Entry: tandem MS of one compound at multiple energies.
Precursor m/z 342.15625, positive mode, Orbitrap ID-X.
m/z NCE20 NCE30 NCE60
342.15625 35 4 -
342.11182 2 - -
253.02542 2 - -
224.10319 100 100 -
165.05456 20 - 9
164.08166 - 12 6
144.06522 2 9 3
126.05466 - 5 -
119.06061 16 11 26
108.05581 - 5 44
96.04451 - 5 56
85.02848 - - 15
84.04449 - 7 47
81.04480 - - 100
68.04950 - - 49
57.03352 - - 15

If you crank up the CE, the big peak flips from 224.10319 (C10H14N3O3+) to 81.04480 (C4H5N2+).
Ion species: [M+H]+. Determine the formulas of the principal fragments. 224.10319 C10H14N3O3+; 164.08166 C8H10N3O+; 119.06061 C7H7N2+; 108.05581 C5H6N3+; 96.04451 C5H6NO+; 85.02848 C4H5O2+; 84.04449 C4H6NO+; 81.04480 C4H5N2+. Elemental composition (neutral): C17H19N5O3. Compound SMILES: COC(=O)C(C)(Cn1cnc2ccccc21)NC(=O)Cn1cccn1.
